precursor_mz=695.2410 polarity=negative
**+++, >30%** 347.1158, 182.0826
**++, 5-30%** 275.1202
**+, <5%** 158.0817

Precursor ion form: [2M-H]-
What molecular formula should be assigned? C16H17FN4O4
Structure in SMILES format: O=C(O)CN(C(=O)c1cn(-c2ccc(F)cc2)nn1)C1CCOCC1
MS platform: Bruker timsTOF Pro 2
CE: 40 eV
Collision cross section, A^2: 252.5
